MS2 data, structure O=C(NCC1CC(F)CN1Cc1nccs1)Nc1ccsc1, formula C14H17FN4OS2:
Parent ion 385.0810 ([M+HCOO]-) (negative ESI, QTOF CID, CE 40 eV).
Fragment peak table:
96.9983; 173 | 98.0064; 999 C4H4NS- | 194.0725; 22 | 214.0819; 405 C9H13FN3S- | 240.0598; 184 | 240.0677; 59 | 240.0904; 21
CCS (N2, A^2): 189.0
